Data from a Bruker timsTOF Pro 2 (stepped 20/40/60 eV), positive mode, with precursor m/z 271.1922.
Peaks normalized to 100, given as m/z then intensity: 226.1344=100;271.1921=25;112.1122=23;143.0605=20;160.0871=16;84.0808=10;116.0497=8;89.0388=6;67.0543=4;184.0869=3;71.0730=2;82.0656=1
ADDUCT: [M+H]+
NEUTRAL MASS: 270.1844
FRAGMENTS: 226.1344 C14H16N3+; 160.0871 C9H10N3+; 143.0605 C9H7N2+; 112.1122 C7H14N+; 84.0808 C5H10N+
FORMULA: C16H22N4
RDBE: 8
NAME: (1S,2S)-N1,N1-dimethyl-N2-(6-methylquinazolin-4-yl)cyclopentane-1,2-diamine
SMILES: Cc1ccc2ncnc(NC3CCCC3N(C)C)c2c1
